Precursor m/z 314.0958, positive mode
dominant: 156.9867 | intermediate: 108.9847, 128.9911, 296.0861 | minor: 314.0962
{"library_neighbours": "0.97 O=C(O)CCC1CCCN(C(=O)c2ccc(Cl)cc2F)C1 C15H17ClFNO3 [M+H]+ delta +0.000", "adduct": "[M+H]+", "candidate_formulas": "C14H9F2N7 (-0.7 ppm), C15H17ClFNO3 (+1.4 ppm), C7H15F4N3O6 (-3.8 ppm); 53 CHNOPSFCl formulas within 10 ppm", "formula": "C15H17ClFNO3", "precursor_ion": "C15H18ClFNO3+", "fragments": "296.0861 C15H16ClFNO2+, 156.9867 C7H3ClFO+, 128.9911 C6H3ClF+", "groups": "carboxylic acid; amide; benzene ring; piperidine; aryl fluoride; aryl chloride", "smiles": "O=C(O)CCC1CCCCN1C(=O)c1cc(Cl)ccc1F", "instrument": "Bruker timsTOF Pro 2", "collision_energy": "stepped 20/40/60 eV", "ccs": "166.9"}
